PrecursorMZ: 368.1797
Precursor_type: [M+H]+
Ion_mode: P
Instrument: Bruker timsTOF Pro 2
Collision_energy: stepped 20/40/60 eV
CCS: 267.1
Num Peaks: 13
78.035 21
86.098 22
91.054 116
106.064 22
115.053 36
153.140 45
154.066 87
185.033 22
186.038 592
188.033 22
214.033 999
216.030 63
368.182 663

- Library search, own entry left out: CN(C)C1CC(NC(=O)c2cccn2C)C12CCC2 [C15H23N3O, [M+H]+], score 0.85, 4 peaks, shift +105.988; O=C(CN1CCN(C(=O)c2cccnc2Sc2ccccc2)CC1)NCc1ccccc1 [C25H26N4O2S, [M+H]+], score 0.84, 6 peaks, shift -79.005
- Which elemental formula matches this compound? C21H25N3OS
- MS2 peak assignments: 214.033 C12H8NOS+, 186.038 C11H8NS+, 154.066 C11H8N+, 153.140 C9H17N2+, 91.054 C7H7+
- Canonical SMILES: CCN1CCC2CCC(C1)N2C(=O)c1ccc(Sc2ccccn2)cc1
